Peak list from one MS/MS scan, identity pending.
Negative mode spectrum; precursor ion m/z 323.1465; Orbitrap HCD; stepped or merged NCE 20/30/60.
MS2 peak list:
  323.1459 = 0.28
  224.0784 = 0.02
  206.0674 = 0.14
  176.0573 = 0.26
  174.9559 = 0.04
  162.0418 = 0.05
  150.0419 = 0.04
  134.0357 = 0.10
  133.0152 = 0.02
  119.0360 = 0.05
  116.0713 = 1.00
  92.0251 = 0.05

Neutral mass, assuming [M-H]-: 323.1465 + 1.0073 = 324.1538 Da.
19 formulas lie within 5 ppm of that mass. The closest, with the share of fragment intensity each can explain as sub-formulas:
C13H28N2O3S2 -1.1 ppm, 86%
C13H20N6O4 -2.6 ppm, 98%
C12H23F2N4O2P +3.4 ppm, 86%
Flag: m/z 134.0357 has no C13H28N2O3S2-derived formula; C13H20N6O4 gives C6H4N3O-.
C13H20N6O4 is favoured by the fragmentation data (-2.6 ppm; RDBE 7).
Top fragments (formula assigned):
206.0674 C8H8N5O2-, loss of C5H11NO2
176.0573 C7H6N5O-, loss of C6H13NO3
134.0357 C6H4N3O-, loss of C7H15N3O3
119.0360 C5H3N4-, loss of C8H16N2O4
116.0713 C5H10NO2-, loss of C8H9N5O2
Interpreted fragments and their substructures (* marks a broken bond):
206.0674 *CCOCn1cnc2c(=O)nc(N)[nH]c21
116.0713 *OC(=O)C(N)C(C)C
Hit: Valacyclovir, C13H20N6O4, CC(C)C(N)C(=O)OCCOCn1cnc2c(=O)nc(N)[nH]c21
What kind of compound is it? Organic acids and derivatives > Carboxylic acids and derivatives > Amino acids, peptides, and analogues
